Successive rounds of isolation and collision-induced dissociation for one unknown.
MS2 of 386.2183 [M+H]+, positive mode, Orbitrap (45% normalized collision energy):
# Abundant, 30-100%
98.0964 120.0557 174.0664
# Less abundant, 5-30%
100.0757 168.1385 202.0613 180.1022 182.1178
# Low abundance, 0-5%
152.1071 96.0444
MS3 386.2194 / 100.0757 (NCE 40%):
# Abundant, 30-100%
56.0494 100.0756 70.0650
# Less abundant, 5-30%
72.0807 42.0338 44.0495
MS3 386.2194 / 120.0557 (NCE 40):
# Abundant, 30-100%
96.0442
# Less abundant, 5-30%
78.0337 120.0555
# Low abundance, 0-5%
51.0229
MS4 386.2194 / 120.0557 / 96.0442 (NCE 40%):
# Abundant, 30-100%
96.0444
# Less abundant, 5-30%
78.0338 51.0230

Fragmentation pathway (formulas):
C20H28N5O3+, minus C15H18N4O2 gives C5H10NO+
C20H28N5O3+, minus C14H22N2O3 gives C6H6N3+
1. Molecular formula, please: C20H27N5O3
2. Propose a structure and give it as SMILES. O=C(CCc1nc(-c2ccccn2)no1)N1CCC(CN2CCOCC2)CC1
